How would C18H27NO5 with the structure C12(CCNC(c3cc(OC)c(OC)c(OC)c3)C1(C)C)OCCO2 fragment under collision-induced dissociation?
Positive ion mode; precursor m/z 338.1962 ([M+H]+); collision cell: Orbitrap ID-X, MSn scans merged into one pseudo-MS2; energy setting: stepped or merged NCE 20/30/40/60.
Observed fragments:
43.018   6 "C2H3O+"
87.044   100 "C4H7O2+"
89.038   2 "C7H5+"
116.071   40 "C5H10NO2+"
148.052   5 "C9H8O2+"
162.055   2 "C9H8NO2+"
177.079   4 "C10H11NO2+"
181.086   33 "C10H13O3+"
208.097   5 "C11H14NO3+"
295.154   12 "C16H23O5+"
338.196   20 "C18H28NO5+"
